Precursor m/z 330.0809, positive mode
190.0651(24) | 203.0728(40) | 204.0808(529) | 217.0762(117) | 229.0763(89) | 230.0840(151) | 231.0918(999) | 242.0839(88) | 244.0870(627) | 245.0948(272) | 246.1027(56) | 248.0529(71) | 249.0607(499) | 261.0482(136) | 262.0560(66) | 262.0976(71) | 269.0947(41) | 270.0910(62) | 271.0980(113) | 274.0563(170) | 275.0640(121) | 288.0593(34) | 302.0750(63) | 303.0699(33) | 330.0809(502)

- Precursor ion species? [M+H]+
- Neutral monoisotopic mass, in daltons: 329.0735
- Possible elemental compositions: C18H11N5S (+0.3 ppm), C13H14F2N3O3P (-1.4 ppm), C9H20ClN5O2S2 (-3.3 ppm); 35 CHNOPSFCl formulas within 5 ppm
- Which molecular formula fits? C18H11N5S
- Predicted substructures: benzene ring; pyridine
- Which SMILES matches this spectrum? c1cccc(-c2cc(-c3nn4cnnc4s3)c3ccccc3n2)c1
- Which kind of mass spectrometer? Orbitrap ID-X
- Collision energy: NCE 45
